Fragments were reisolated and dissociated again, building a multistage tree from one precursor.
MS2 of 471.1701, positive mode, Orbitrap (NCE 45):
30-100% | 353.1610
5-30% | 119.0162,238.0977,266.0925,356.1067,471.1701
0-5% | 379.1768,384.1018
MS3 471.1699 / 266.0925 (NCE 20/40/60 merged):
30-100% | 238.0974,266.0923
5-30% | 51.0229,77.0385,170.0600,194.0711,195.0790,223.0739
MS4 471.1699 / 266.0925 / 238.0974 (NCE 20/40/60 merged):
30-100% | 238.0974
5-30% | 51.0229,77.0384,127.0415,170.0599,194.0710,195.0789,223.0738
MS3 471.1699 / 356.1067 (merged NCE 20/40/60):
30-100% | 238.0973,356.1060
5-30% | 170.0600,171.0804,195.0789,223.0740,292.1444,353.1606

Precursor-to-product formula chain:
C23H27N4O5S+, minus C8H15NO3S gives C15H12N3O2+, minus CO gives C14H12N3O+
C23H27N4O5S+, minus C5H9NO2 gives C18H18N3O3S+
Q: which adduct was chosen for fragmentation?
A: [M+H]+
Q: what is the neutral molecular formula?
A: C23H26N4O5S
Q: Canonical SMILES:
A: COc1ccc(-c2cc(C(=O)N3CCOCC3)c3c(C)nn(C4CCS(=O)(=O)C4)c3n2)cc1
